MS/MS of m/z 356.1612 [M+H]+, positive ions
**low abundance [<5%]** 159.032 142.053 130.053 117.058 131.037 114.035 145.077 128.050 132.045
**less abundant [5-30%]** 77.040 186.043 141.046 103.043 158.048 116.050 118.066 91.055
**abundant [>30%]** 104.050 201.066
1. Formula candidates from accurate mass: C19H21N3O4 (+2.0 ppm), C9H19F6N7O (-4.5 ppm), C13H30N3O2PS2 (+6.2 ppm); 57 CHNOPSFCl formulas within 10 ppm
2. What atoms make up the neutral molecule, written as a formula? C19H21N3O4
3. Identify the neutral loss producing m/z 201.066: C8H13NO2
4. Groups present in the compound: carboxylic acid, amide, methoxy, benzene ring, piperidine, pyrazole
5. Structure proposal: COc1cn(-c2ccccc2)nc1C(=O)N1CCC2(CC1)CC2C(=O)O
6. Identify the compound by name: 6-(4-methoxy-1-phenyl-1H-pyrazole-3-carbonyl)-6-azaspiro[2.5]octane-1-carboxylic acid
7. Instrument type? Bruker timsTOF Pro 2
8. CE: 60 eV
9. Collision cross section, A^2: 187.8
